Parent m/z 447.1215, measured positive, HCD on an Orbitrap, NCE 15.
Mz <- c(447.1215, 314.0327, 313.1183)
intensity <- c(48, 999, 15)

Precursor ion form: [M+H]+. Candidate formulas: C24H19ClN4O3 (-0.8 ppm), C14H19FN8O6S (+2.2 ppm), C25H19F5S (+3.3 ppm), C17H30Cl2FN2O2PS (+3.5 ppm); 159 CHNOPSFCl formulas within 5 ppm. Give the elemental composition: C24H19ClN4O3. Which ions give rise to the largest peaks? 314.0327 C15H9ClN3O3+. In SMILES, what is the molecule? O=C(Cn1cccc(-c2nc(-c3ccc(Cl)cc3)no2)c1=O)N1CCCc2ccccc21.
